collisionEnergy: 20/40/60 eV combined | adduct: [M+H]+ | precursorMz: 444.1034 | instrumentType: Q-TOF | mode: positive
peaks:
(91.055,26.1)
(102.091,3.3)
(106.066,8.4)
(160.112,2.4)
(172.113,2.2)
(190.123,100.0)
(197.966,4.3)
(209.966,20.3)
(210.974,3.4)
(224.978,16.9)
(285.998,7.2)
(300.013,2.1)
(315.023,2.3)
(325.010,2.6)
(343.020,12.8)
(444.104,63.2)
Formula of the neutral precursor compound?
C20H22BrN5O2
Predicted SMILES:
O=C(NCc1nc2ncc(Br)cc2[nH]1)C(c1ccccc1)N1CCC(O)CC1
